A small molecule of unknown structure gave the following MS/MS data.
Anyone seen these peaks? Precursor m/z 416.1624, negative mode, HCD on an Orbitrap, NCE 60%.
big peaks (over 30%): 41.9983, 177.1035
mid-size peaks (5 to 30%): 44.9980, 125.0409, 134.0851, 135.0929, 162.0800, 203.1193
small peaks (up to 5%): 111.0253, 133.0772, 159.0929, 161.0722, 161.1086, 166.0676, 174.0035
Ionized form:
[M+HCOO]-
Formula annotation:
C20H22FN3O3
Proposed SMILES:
CC(=O)Nc1c(C)cc(NC(=O)NC2COc3ccc(F)cc3C2)cc1C
